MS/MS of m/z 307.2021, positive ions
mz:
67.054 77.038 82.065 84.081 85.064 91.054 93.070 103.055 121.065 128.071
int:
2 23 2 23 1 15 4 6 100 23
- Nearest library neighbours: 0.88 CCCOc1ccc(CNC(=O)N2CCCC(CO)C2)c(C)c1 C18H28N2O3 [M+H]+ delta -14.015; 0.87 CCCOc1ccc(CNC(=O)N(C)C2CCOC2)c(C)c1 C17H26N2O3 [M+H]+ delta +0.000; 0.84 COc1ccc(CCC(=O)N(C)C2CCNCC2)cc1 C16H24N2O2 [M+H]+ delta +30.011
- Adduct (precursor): [M+H]+
- Possible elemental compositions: C17H26N2O3 (+1.6 ppm), C10H23FN8O2 (+6.6 ppm), C14H30N2O3S (-9.4 ppm); 14 CHNOPSFCl formulas within 10 ppm
- State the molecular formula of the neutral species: C17H26N2O3
- In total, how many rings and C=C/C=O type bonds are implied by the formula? 6
- Compound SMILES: CCCOc1ccc(CNC(=O)N2CCCC2CO)c(C)c1
- Give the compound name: (2S)-2-(hydroxymethyl)-N-[(2-methyl-4-propoxyphenyl)methyl]pyrrolidine-1-carboxamide
- Which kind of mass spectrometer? Bruker timsTOF Pro 2
- Energy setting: 60 eV
- CCS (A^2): 185.7
